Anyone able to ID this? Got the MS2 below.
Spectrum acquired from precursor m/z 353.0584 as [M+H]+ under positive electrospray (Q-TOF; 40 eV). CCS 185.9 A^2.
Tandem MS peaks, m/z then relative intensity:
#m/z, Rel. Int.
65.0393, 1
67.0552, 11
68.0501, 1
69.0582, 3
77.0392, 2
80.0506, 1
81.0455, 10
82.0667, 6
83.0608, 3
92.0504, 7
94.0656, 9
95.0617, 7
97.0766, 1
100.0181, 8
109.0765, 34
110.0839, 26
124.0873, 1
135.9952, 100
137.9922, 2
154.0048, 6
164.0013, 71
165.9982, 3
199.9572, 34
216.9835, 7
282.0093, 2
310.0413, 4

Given [M+H]+, one obtains M = 353.0584 - 1.0073 = 352.0511 Da.
Formula: C13H13ClN6O2S, +0.6 ppm, RDBE 10 (one of 148 candidates at 10 ppm).
Going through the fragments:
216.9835 C7H6ClN2O2S+, loss of C6H8N4
199.9572 C7H3ClNO2S+, loss of C6H11N5
135.9952 C7H3ClN+, loss of C6H11N5O2S
100.0181 C7H2N+, loss of C6H12ClN5O2S
82.0667 C5H8N+, loss of C8H6ClN5O2S
69.0582 C4H7N+, loss of C9H7ClN5O2S
67.0552 C5H7+, loss of C8H7ClN6O2S
Proposed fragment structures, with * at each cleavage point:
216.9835 *NS(=O)(=O)c1ccc(C#N)c(Cl)c1
199.9572 *S(=O)(=O)c1ccc(C#N)c(Cl)c1
135.9952 *c1ccc(C#N)c(Cl)c1
100.0181 *c1ccc(C#N)c(*)c1
Thus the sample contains 3-chloro-4-cyano-N-{5H,6H,7H,8H,9H-[1,2,3,4]tetrazolo[1,5-a]azepin-7-yl}benzene-1-sulfonamide (C13H13ClN6O2S), drawn as N#Cc1ccc(S(=O)(=O)NC2CCc3nnnn3CC2)cc1Cl.
